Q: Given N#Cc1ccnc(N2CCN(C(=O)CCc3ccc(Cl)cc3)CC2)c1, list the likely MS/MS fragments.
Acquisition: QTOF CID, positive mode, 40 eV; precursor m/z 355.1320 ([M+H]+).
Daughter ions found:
103.0546 (0.09)
125.0157 (0.33)
139.0314 (0.32)
146.0719 (1.00)
172.0873 (0.07)
189.1140 (0.21)
CCS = 178.7
